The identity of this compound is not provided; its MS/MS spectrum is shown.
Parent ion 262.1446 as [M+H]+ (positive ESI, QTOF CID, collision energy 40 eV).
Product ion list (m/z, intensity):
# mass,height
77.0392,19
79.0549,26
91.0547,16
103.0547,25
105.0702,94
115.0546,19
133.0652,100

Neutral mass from [M+H]+: 262.1446 - 1.0073 = 261.1373 Da.
Within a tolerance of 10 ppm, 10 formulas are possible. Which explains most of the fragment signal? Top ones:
C8H19N7OS +0.6 ppm, 52%
C15H19NO3 +3.2 ppm, 100%
C13H21F2NS +4.0 ppm, 52%
C13H16FN5 -6.3 ppm, 67%
C8H16FN7O2 +9.1 ppm, 92%
Most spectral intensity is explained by C15H19NO3; it sits at +3.2 ppm with RDBE 7.
Key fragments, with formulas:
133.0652 C9H9O+, loss of C6H11NO2
115.0546 C9H7+, loss of C6H13NO3
105.0702 C8H9+, loss of C7H11NO3
103.0547 C8H7+, loss of C7H13NO3
91.0547 C7H7+, loss of C8H13NO3; benzyl/tropylium
79.0549 C6H7+, loss of C9H13NO3
77.0392 C6H5+, loss of C9H15NO3; phenyl
Structural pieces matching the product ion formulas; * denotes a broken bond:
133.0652 *C(=O)c1ccccc1CC
105.0702 *c1ccccc1CC
103.0547 *c1ccccc1CC
91.0547 *Cc1ccccc1*
Everything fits CCc1ccccc1C(=O)N(CC(=O)O)CC1CC1, a C15H19NO3 molecule.
